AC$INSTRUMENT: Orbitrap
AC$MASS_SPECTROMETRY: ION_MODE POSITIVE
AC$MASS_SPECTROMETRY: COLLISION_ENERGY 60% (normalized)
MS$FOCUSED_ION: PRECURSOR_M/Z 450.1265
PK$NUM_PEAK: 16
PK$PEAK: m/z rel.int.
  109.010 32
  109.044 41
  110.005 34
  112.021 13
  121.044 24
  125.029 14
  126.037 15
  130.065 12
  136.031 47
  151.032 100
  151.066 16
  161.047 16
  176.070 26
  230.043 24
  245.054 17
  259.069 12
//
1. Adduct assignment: [M+H]+
2. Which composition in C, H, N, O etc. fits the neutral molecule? C24H20FN3O3S
3. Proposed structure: O=C1NCCc2c(OCC(=O)N3N=C(c4cccs4)CC3c3ccc(F)cc3)cccc21
